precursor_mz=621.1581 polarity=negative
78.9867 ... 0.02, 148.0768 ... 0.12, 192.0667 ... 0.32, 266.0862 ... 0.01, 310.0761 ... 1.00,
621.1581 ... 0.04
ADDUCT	[2M-H]-
FORMULA	C14H17NO5S
FRAGMENTS	310.0761 C14H16NO5S-, 192.0667 C10H10NO3-, 148.0768 C9H10NO-
SMILES	O=C(CCc1ccc(C(=O)O)cc1)NC1CCS(=O)(=O)C1
NAME	4-{2-[(1,1-dioxo-1lambda6-thiolan-3-yl)carbamoyl]ethyl}benzoic acid
INSTRUMENT	Bruker timsTOF Pro 2
COLLISION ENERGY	20/40/60 eV combined
CCS	235.7
